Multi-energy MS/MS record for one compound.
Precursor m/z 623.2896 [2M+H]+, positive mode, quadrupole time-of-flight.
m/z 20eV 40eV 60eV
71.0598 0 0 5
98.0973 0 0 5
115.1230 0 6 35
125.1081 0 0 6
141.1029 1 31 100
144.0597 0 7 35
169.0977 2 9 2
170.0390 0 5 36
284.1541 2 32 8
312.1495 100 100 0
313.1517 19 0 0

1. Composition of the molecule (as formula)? C13H21N5O2S
2. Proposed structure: CC(C)c1nnc(NC(=O)N2CCNC(=O)C2C(C)C)s1
